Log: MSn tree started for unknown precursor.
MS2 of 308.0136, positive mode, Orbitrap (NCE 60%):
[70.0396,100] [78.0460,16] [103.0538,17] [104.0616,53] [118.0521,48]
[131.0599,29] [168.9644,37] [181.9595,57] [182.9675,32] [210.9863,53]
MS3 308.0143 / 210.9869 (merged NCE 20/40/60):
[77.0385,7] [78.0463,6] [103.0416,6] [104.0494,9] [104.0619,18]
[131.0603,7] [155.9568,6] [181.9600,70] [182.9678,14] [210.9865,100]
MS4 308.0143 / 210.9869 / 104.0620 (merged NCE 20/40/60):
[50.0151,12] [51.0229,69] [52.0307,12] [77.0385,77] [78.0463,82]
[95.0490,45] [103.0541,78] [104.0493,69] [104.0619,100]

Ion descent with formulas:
C11H11BrN5O+, minus C3H3N3O gives C8H8BrN2+
- State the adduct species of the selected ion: [M+H]+
- Molecular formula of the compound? C11H10BrN5O
- Structure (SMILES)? n1(CC(=O)NN=Cc2cccc(Br)c2)cncn1
